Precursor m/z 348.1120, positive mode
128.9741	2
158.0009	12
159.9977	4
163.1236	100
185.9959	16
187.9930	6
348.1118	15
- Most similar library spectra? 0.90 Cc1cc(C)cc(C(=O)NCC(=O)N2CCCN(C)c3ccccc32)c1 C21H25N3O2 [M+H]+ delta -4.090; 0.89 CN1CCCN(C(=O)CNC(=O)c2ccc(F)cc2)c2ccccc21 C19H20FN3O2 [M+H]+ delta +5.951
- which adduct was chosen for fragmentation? [M+H]+
- Deduce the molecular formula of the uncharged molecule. C17H18ClN3O3
- Peak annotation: 185.9959 C7H5ClNO3+; 163.1236 C10H15N2+; 158.0009 C6H5ClNO2+
- Can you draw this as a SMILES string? O=C(NCC(=O)N1CCN(c2ccccc2)CC1)c1ccc(Cl)o1
- Instrument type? Bruker timsTOF Pro 2
- Energy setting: 20 eV
- Collision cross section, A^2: 177.3
